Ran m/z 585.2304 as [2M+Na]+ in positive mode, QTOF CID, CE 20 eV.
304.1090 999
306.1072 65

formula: C13H19N3O2S
rdbe: 6
